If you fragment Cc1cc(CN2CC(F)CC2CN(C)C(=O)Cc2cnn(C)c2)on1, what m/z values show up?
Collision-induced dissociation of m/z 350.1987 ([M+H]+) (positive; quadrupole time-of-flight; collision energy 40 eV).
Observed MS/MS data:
94.066 | 14% C6H8N+ / 95.061 | 44% / 96.045 | 89% C5H6NO+ / 96.081 | 23% C6H10N+ / 114.072 | 36% C6H9FN+ / 123.056 | 10% / 177.103 | 17% / 197.109 | 100% C10H14FN2O+
